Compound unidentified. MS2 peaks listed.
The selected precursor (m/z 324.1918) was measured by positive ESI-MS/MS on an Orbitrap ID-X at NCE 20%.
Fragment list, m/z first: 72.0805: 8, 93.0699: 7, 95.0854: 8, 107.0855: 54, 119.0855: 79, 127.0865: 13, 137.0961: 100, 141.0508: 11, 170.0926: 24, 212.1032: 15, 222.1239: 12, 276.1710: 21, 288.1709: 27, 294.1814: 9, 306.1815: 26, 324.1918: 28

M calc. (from [M+H]+): 324.1918 - 1.0073 = 323.1845 Da
Candidates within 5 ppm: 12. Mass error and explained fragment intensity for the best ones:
C16H25N3O4 +0.1 ppm, 91%
C14H27F2N3OS +0.7 ppm, 58%
C9H25N9O2S -2.1 ppm, 78%
C10H26N7O3P +3.2 ppm, 55%
With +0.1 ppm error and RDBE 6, C16H25N3O4 fits the fragments better than the alternatives.
Peak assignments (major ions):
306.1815 C16H24N3O3+, loss of water (H2O)
288.1709 C16H22N3O2+, loss of two waters (H4O2)
137.0961 C9H13O+, loss of C7H13N3O3
119.0855 C9H11+, loss of C7H15N3O4
107.0855 C8H11+, loss of C8H15N3O4
Conclusion: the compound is CC(C)(C)c1nnc(C(=O)NCC2CCC3(CCOCC3)O2)o1, formula C16H25N3O4.
